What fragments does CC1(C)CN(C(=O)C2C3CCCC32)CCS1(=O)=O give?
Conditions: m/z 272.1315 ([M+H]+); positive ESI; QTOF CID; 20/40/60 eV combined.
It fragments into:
Intense (over 30%) | 81.0699 [C6H9+] 109.0651 [C7H9O+]
Moderate (5 to 30%) | 77.0384 [C6H5+] 79.0543 [C6H7+]
